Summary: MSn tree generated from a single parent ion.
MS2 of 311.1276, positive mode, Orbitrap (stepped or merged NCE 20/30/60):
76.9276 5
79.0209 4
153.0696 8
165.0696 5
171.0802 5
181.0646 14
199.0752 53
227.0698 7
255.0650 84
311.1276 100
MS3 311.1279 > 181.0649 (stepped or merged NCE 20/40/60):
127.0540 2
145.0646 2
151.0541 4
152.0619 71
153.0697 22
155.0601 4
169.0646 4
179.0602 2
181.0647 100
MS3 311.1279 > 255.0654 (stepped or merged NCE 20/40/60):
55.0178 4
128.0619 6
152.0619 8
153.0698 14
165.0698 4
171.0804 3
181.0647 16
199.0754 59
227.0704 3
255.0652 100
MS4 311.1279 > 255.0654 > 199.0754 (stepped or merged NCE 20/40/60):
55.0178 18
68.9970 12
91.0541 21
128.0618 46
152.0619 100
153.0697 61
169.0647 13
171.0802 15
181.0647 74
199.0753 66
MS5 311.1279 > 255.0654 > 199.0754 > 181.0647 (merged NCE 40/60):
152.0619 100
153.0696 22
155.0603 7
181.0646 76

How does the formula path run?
C19H19O4+ -(C4H8)-> C15H11O4+ -(C2O2)-> C13H11O2+ -(H2O)-> C13H9O+
1. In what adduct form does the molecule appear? [M+H]+
2. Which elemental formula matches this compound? C19H18O4
3. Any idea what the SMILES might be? CCCCOc1ccc(-c2cc3ccc(O)cc3oc2=O)cc1
